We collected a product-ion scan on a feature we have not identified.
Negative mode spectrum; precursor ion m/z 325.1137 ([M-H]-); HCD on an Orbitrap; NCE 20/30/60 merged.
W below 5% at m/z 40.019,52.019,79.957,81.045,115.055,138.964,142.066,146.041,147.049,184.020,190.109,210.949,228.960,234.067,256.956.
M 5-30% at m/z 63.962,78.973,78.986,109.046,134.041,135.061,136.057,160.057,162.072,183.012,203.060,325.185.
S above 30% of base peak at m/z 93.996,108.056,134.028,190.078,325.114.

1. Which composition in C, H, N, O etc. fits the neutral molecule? C14H19FN4O2S
2. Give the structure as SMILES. CS(=O)(=O)NC(C)(C)c1cn(Cc2ccc(F)cc2C)nn1
